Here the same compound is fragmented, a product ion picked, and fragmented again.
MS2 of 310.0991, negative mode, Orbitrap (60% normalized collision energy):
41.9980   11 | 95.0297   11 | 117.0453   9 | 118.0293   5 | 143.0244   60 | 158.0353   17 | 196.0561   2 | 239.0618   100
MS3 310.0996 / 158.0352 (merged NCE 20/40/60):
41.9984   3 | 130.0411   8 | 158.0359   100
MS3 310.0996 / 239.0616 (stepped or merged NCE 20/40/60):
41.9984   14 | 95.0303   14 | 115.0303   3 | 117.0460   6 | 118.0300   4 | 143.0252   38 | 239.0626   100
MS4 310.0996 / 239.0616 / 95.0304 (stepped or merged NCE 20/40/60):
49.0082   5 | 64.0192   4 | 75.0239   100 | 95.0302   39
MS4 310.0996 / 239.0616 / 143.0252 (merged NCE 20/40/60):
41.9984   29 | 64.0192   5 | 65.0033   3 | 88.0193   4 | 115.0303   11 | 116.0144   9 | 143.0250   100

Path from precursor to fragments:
C17H13FN3O2-, minus C9H9FO gives C8H4N3O-
Adduct	[M-H]-
Formula	C17H14FN3O2
Smiles	CCc1nnc(-c2ccc(NC(=O)c3ccc(F)cc3)cc2)o1
